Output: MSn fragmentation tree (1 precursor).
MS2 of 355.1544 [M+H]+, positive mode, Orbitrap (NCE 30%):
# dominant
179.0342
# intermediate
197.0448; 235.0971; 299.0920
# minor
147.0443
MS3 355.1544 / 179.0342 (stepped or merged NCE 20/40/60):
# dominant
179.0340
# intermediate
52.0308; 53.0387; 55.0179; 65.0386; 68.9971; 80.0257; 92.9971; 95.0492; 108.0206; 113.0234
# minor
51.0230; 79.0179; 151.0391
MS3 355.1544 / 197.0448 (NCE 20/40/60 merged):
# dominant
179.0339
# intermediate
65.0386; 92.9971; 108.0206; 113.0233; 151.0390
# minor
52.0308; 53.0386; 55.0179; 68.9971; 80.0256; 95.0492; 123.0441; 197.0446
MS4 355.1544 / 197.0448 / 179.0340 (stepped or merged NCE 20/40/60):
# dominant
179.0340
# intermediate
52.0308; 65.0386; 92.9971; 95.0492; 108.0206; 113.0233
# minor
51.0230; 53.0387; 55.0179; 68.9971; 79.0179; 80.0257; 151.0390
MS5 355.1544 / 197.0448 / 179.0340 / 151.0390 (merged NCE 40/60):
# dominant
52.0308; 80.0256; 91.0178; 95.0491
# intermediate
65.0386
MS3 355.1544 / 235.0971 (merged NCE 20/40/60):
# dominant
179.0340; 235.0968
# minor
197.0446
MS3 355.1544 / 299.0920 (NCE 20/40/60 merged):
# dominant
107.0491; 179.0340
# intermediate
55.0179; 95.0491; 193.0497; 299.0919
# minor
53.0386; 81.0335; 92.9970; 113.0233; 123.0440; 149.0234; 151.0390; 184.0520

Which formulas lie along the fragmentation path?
C21H23O5+, minus C12H16O gives C9H7O4+
C21H23O5+, minus C8H8O gives C13H15O4+
C21H23O5+, minus C4H8 gives C17H15O5+
Provide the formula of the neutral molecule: C21H22O5. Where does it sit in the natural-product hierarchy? Shikimates and Phenylpropanoids / Flavonoids. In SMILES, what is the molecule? COc1cc(O)c(CC=C(C)C)c2c1C(=O)CC(c1ccc(O)cc1)O2. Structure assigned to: Isoxanthohumol(Sophora). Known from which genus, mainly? Humulus.
